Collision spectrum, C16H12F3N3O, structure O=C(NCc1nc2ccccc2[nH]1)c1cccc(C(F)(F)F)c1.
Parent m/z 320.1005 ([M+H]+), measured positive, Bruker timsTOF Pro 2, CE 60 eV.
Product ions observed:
# small [up to 5%]
95.030 125.021
# medium [5 to 30%]
77.040 104.050 173.025
# large [over 30%]
131.061 145.027 [C7H4F3+]
